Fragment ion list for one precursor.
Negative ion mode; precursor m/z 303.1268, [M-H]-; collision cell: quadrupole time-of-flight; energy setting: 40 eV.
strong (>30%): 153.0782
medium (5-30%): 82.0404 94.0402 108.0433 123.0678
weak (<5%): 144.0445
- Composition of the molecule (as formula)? C15H17FN4O2
- Translate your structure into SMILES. O=C(CCc1ccccc1F)N1CCOC(c2nc[nH]n2)C1
- Compound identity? 3-(2-fluorophenyl)-1-[2-(1H-1,2,4-triazol-3-yl)morpholin-4-yl]propan-1-one
